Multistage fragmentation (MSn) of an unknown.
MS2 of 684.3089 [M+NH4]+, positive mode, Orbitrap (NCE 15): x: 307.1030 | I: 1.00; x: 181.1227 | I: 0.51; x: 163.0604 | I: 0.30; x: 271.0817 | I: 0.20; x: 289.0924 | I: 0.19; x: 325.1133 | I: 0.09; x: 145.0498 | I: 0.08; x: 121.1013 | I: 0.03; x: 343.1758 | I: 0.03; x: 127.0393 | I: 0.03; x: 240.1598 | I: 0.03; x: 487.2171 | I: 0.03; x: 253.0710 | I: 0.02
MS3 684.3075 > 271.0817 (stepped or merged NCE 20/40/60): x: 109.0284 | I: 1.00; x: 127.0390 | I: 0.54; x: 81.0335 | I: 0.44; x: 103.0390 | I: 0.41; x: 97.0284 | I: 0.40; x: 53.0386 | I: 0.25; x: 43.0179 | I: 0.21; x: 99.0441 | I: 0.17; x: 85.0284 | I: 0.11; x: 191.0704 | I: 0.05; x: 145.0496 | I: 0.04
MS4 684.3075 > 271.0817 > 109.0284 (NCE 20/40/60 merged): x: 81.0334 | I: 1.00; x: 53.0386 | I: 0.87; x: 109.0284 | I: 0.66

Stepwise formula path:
C29H50NO17+ -(C17H35NO10)-> C12H15O7+ -(C6H10O5)-> C6H5O2+
So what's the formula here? C29H46O17. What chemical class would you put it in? Lipids and lipid-like molecules > Saccharolipids. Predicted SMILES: C=CC(C)(CCC=C(C)C(=O)OC)OC1OC(COC(=O)CC(C)(O)CC(=O)O)C(OC2OC(CO)C(O)C(O)C2O)C(O)C1O.
